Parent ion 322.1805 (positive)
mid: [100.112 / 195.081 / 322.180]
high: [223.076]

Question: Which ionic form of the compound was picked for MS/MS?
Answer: [M+H]+
Question: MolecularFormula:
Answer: C21H23NO2
Question: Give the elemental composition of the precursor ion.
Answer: C21H24NO2+
Question: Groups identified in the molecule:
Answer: lactam; alcohol; benzene ring
Question: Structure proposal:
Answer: O=C1c2ccccc2C(O)(Cc2ccccc2)N1C1CCCCC1
Question: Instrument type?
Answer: Orbitrap ID-X
Question: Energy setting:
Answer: NCE 20
